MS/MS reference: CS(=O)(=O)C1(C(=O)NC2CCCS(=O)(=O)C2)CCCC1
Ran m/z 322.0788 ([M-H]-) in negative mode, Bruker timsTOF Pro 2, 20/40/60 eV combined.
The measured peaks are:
78.9856 362 CH3O2S-
147.0464 465
147.0502 589
148.0514 358
174.0232 660 C6H8NO3S-
322.0775 999 C12H20NO5S2-
Ion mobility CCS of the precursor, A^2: 179.7
